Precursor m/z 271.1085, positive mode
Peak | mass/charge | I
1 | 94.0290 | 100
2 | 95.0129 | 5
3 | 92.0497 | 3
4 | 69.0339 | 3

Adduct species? [M+H]+. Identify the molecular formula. C15H14N2O3. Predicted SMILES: c1ccc(C)c(=O)n1Cc1nc(-c2ccco2)oc1C. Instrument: Bruker timsTOF Pro 2. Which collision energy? 60 eV. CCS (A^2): 158.7.
